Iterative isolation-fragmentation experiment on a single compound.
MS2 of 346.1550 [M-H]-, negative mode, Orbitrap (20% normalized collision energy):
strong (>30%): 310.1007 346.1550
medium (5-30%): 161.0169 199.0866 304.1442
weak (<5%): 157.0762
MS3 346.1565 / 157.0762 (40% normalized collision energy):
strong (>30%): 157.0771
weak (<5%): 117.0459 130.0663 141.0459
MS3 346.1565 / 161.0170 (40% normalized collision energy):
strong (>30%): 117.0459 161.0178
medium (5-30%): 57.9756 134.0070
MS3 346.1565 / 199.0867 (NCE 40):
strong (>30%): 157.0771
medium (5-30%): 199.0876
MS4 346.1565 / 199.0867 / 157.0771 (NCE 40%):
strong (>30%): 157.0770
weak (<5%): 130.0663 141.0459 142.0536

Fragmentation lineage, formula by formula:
C21H20N3O2-, minus C11H11NO2 gives C10H9N2-
C21H20N3O2-, minus C9H9NO gives C12H11N2O-, minus C2H2O gives C10H9N2-
Neutral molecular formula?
C21H21N3O2
Elucidated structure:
CC(=O)Nc1cc(C(=O)NC(C)c2ccccc2)c2ccc(C)nc2c1
What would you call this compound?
7-ACETAMIDO-2-METHYL-N-(1-PHENYLETHYL)QUINOLINE-5-CARBOXAMIDE
